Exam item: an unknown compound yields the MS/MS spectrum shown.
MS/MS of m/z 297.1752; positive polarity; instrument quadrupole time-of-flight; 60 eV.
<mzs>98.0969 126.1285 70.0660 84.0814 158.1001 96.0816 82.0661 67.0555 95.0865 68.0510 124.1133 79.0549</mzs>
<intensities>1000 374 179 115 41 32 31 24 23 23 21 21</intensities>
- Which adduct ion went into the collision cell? [M+H]+
- What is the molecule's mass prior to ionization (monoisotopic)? 296.1671
- Write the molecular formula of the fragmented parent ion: C14H25N4OS+
- Exercise: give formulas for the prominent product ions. 158.1001 C8H16NS+, 126.1285 C8H16N+, 98.0969 C6H12N+, 96.0816 C6H10N+, 84.0814 C5H10N+, 82.0661 C5H8N+, 70.0660 C4H8N+
- What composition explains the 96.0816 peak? C6H10N+
- Anyone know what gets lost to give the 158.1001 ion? C6H9N3O
- Any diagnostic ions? 84.0814 = tetrahydropyridinium (piperidine type)
- Top-ranked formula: C14H24N4OS
- Ring/double-bond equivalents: 5
- Which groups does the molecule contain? alcohol, tertiary amine, thioether, piperidine
- SMILES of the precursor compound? CN1CCCCC1CCSc1nnc(CO)n1C1CC1
- Which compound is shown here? (4-cyclopropyl-5-{[2-(1-methylpiperidin-2-yl)ethyl]sulfanyl}-4H-1,2,4-triazol-3-yl)methanol
